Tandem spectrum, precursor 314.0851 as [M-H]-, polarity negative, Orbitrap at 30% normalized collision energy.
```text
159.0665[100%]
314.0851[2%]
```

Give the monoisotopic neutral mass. 315.0932. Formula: C15H11F2N5O. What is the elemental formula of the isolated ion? C15H10F2N5O-. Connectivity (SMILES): O=C(Nc1ccc(F)c(F)c1)c1ccc2nnc(C3CC3)n2n1.
